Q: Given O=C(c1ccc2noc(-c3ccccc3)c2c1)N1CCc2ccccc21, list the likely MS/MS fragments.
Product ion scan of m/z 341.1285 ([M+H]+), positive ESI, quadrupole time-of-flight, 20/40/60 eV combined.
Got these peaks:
(128.0499 6)
(139.0547 53)
(140.0517 16)
(166.0657 72)
(194.0605 29)
(221.0476 6)
(222.0555 100)
(341.1290 66)
Ion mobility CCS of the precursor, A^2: 184.2
